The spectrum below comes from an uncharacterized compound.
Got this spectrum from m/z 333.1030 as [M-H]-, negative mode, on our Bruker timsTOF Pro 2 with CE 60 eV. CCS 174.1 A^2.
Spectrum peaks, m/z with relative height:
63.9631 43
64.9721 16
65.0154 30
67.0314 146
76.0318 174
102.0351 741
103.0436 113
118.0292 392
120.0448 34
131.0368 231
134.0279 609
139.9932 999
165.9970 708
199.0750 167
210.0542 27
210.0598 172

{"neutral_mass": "334.1100", "formula": "C15H18N4O3S", "rdbe": "9", "groups": "amide; sulfonamide; benzene ring; pyrrolidine; pyrazole", "smiles": "O=C(NCc1ccc(S(=O)(=O)N2CCCC2)cc1)c1cc[nH]n1"}
